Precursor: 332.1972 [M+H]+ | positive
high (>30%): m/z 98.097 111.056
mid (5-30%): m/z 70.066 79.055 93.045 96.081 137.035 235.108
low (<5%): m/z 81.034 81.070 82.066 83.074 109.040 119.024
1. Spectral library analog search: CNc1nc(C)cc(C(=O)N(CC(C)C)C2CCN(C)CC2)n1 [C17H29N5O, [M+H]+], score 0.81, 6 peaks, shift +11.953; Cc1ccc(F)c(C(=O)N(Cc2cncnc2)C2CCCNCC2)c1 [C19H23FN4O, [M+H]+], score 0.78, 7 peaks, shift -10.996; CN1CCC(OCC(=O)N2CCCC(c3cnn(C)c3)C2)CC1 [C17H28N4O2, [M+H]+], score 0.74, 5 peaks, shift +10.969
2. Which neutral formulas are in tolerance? C18H25N3O3 (+1.0 ppm), C14H29F3NO2P (+3.4 ppm), C13H26ClN7O (+3.6 ppm), C18H28ClF2N (+6.3 ppm), C16H24F3N3O (+8.4 ppm); 24 CHNOPSFCl formulas within 10 ppm
3. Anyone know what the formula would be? C18H25N3O3
4. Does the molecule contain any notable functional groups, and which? amide, tertiary amine, pyridine, piperidine
5. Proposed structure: C12CCC(O1)C(C(=O)Nc1ccc(OC3CCN(C)CC3)nc1)C2
6. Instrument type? Bruker timsTOF Pro 2
7. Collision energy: 60 eV
8. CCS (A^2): 197.9
